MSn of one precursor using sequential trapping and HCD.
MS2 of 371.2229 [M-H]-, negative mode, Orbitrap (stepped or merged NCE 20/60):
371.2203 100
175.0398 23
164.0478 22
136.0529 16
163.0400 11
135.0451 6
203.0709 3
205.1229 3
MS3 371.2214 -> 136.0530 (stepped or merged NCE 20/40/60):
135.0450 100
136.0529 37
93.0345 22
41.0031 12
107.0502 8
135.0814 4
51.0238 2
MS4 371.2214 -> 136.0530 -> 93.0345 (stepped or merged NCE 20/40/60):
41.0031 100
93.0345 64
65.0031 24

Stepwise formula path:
C23H31O4- -(C15H23O2)-> C8H8O2- -(C2H3O)-> C6H5O-
Give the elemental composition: C23H32O4. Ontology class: Organooxygen compounds / Carbonyl compounds. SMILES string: CC(=CCc1c(O)cc(C)c(C=O)c1O)CCC1(C)C(C)CCC(=O)C1C. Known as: LL-Z1272.Episilon.
